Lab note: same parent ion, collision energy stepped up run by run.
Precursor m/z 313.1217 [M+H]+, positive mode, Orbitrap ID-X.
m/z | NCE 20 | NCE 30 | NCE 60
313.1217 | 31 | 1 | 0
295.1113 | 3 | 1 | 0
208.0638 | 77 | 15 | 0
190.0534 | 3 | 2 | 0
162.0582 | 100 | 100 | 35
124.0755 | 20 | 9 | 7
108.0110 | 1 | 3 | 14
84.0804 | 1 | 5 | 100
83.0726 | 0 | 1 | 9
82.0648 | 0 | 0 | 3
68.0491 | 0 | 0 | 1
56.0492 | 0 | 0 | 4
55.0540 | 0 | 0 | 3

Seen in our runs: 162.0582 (C6H12NO2S+) tops the low-energy scan, 84.0804 (C5H10N+) tops the high-energy scan.
fragments: 162.0582 C6H12NO2S+; 124.0755 C7H10NO+; 108.0110 C2H6NO2S+; 84.0804 C5H10N+
formula: C14H20N2O4S
smiles: COc1ccccc1NC(=O)C1CCCN(S(C)(=O)=O)C1
